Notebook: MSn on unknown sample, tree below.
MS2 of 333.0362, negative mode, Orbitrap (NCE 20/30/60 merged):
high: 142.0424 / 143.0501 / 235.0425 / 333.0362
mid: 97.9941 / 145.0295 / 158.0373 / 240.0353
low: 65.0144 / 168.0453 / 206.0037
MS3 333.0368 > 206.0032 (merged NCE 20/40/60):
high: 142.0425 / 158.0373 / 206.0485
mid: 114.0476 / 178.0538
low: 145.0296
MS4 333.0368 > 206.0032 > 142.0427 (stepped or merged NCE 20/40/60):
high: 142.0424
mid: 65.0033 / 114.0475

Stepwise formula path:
C15H13N2O3S2- -(C5H7N2S)-> C10H6O3S- -(O2S)-> C10H6O-
Adduct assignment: [M-H]-
Which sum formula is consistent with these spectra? C15H14N2O3S2
Elucidated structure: CCOc1ccc(S(=O)(=O)Nc2nccs2)c2ccccc12
